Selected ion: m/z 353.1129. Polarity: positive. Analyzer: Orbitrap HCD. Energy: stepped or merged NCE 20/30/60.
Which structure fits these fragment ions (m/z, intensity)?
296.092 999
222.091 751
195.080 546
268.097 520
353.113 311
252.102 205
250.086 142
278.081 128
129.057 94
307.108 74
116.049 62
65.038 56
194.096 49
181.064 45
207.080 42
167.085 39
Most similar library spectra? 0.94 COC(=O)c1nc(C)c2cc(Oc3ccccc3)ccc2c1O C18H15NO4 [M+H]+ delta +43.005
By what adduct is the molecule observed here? [M+H]+
Formula: C19H16N2O5
Interpreted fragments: 307.108 C18H15N2O3+; 278.081 C17H12NO3+; 252.102 C16H14NO2+; 250.086 C16H12NO2+; 222.091 C15H12NO+; 194.096 C14H12N+; 129.057 C9H7N+; 65.038 C5H5+
Neutral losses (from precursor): CH2O2 (formic acid (or H2O + CO)) to 307.108; C2H5NO2 (glycine) to 278.081
2D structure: c1cccc(Oc2ccc3c(O)c(C(=O)NCC(=O)O)nc(C)c3c2)c1
State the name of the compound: Roxadustat
